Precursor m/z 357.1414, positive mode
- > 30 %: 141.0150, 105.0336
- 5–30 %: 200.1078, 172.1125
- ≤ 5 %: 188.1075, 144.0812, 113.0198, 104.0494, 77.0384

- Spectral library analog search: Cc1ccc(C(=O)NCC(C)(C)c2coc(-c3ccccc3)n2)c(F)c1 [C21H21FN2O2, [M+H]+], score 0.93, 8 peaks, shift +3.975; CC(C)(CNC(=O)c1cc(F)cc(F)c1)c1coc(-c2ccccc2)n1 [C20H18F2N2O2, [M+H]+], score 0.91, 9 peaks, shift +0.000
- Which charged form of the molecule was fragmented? [M+H]+
- Give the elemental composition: C20H18F2N2O2
- Annotated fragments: 188.1075 C12H14NO+, 172.1125 C12H14N+, 141.0150 C7H3F2O+, 113.0198 C6H3F2+, 105.0336 C7H5O+, 77.0384 C6H5+
- What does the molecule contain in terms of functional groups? amide, benzene ring, aryl fluoride
- SMILES: c1cc(F)cc(F)c1C(=O)NCC(C)(C)c1coc(-c2ccccc2)n1
- Instrument: Bruker timsTOF Pro 2
- Collision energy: 40 eV
- CCS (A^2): 180.2
